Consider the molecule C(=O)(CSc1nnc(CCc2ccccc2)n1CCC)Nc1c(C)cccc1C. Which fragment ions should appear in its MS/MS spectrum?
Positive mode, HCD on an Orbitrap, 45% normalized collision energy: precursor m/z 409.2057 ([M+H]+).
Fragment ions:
Peak m/z: 91.0540 130.0649 159.0914 160.0991 218.0746 246.0695 260.1214 288.1167
abundance: 4 10 14 8 100 14 8 45
annotation: [C7H7+] [C9H8N+] - - [C11H12N3S+] [C12H12N3OS+] [C14H18N3S+] [C15H18N3OS+]
